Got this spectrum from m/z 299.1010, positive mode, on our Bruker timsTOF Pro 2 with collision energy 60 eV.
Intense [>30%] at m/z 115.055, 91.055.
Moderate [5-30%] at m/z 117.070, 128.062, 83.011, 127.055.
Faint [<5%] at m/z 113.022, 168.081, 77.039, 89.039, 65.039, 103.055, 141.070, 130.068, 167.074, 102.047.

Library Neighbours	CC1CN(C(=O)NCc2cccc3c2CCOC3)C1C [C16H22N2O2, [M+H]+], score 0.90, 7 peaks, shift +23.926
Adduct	[M+H]+
Formula	C14H13F3N2O2
Smiles	FC(F)(F)COCc1noc(C2(c3ccccc3)CC2)n1
